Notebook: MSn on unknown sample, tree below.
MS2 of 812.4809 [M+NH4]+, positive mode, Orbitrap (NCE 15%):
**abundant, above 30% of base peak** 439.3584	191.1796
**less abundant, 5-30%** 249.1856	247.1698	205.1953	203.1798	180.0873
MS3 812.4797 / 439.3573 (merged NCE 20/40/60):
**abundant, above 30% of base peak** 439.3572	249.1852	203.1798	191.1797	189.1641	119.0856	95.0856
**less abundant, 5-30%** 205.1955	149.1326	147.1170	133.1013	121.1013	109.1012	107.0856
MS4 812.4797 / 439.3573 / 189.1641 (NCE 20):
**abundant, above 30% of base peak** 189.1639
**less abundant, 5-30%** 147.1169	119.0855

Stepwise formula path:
C42H70NO14+, minus C12H23NO12 gives C30H47O2+, minus C16H26O2 gives C14H21+
1. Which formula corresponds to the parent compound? C42H66O14
2. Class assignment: Prenol lipids / Terpene glycosides
3. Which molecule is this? Wedelin
4. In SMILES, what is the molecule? CC1(C)CCC2(C(=O)OC3OC(CO)C(O)C(O)C3O)CCC3(C)C(=CCC4C5(C)CCC(OC6OC(C(=O)O)C(O)C(O)C6O)C(C)(C)C5CCC43C)C2C1
